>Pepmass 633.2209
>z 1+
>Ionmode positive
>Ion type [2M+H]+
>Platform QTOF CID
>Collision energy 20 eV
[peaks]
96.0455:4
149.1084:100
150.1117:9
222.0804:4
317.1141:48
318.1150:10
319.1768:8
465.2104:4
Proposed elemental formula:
C16H16N2O5
Molecular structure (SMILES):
O=C(O)C1CCCN1C(=O)c1ccc(Cn2ccccc2=O)o1
